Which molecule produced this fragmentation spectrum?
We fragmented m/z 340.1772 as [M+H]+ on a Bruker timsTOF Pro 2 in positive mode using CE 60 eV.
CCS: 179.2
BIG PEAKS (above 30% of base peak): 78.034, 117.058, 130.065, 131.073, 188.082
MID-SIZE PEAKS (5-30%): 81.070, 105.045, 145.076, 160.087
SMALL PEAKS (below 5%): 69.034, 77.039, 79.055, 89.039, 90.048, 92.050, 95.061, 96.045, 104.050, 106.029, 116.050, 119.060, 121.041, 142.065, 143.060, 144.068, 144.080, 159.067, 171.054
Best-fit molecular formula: C18H21N5O2. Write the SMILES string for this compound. C1(NC(=O)N2CC(C)(c3nnc(-c4ccccn4)o3)C2)CC=CCC1.
